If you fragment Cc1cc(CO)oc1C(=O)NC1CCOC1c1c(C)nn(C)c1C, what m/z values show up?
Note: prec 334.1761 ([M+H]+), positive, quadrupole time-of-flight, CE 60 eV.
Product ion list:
83.0493=546 (C5H7O+)
105.0701=75
111.0435=37 (C6H7O2+)
111.0920=131 (C6H11N2+)
123.0922=281 (C7H11N2+)
137.0714=56 (C7H9N2O+)
139.0395=999 (C7H7O3+)
145.0759=50 (C9H9N2+)
Collision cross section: 182.8
